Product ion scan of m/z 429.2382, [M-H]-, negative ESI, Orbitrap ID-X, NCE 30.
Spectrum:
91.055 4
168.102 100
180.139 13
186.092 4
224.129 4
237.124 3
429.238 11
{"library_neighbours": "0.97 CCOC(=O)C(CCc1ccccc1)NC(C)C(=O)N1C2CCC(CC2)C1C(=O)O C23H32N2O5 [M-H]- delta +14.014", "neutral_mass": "430.2468", "candidate_formulas": "C25H35FN2OS (+0.1 ppm), C21H38ClF3O3 (-1.6 ppm), C14H32F2N8O5 (-2.1 ppm), C17H39N2O8P (+2.5 ppm), C24H34N2O5 (-3.0 ppm); 42 CHNOPSFCl formulas within 5 ppm", "formula": "C24H34N2O5", "fragments": "186.092 C12H12NO-; 180.139 C11H18NO-; 168.102 C9H14NO2-", "class": "Amino acids, peptides, and analogues", "groups": "carboxylic acid, ester, amide, secondary amine, benzene ring, pyrrolidine", "smiles": "CCOC(=O)C(CCc1ccccc1)NC(C)C(=O)N1C(C(=O)O)CC2CCCCC21", "name": "trandolapril"}
